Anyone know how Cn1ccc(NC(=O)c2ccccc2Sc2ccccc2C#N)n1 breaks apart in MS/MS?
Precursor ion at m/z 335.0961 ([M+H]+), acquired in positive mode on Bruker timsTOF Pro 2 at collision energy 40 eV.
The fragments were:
183.0272	138
209.0299	135
210.0368	91
211.0314	34
238.0328	999
240.0307	60
317.0857	61
CCS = 175.3
